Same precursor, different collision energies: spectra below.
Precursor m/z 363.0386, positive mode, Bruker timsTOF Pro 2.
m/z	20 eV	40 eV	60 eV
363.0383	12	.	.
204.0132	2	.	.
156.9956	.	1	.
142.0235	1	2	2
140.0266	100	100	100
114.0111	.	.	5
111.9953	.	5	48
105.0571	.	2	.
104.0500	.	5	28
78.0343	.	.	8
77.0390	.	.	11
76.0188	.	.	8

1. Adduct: [M+H]+
2. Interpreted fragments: 140.0266 C7H7ClN+; 111.9953 C5H3ClN+; 104.0500 C7H6N+; 77.0390 C6H5+
3. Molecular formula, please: C14H13ClF2N2O3S
4. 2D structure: CC(NS(=O)(=O)c1ccccc1OC(F)F)c1ccc(Cl)cn1
